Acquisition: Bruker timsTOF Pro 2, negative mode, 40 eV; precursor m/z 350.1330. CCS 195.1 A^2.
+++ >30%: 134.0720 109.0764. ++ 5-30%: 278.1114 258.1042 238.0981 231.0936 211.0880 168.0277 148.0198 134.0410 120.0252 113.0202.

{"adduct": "[M-H]-", "neutral_mass": "351.1394", "formula": "C17H19F2N3O3", "fragments": "238.0981 C14H12N3O-, 134.0720 C7H8N3-, 109.0764 C6H9N2-", "name": "3-{N-[(2,3-difluorophenyl)methyl]-1-[5-(propan-2-yl)-1H-pyrazol-3-yl]formamido}propanoic acid", "smiles": "c1cc(F)c(F)c(CN(CCC(=O)O)C(=O)c2cc(C(C)C)[nH]n2)c1"}
